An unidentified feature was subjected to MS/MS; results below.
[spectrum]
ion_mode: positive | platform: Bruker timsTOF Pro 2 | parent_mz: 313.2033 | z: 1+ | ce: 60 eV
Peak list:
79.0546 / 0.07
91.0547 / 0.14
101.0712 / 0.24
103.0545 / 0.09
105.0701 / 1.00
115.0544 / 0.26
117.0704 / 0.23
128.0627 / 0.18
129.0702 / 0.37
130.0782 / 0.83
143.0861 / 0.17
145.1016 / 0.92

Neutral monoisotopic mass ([M+H]+): 313.2033 - 1.0073 = 312.1960 Da
18 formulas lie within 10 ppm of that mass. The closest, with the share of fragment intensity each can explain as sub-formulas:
C15H25FN4O2 -0.4 ppm, 82%
C18H24N4O +3.2 ppm, 100%
C11H21FN10 +8.2 ppm, 95%
Consensus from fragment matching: C18H24N4O (+3.2 ppm error, RDBE 9).
The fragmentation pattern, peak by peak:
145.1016 C11H13+, loss of C7H12N4O
130.0782 C10H10+, loss of C8H15N4O
129.0702 C10H9+, loss of C8H16N4O
117.0704 C9H9+, loss of C9H16N4O
115.0544 C9H7+, loss of C9H18N4O
105.0701 C8H9+, loss of C10H16N4O
101.0712 C4H9N2O+, loss of C14H16N2
Annotation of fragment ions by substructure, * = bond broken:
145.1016 *C1c2cc(C)ccc2CC1C
105.0701 *Cc1ccc(C)cc1*
101.0712 *CCCNC(=O)N*
The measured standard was 3-(2,6-dimethyl-2,3-dihydro-1H-inden-1-yl)-1-[3-(1H-imidazol-1-yl)propyl]urea (C18H24N4O), SMILES Cc1ccc2c(c1)C(NC(=O)NCCCn1ccnc1)C(C)C2.
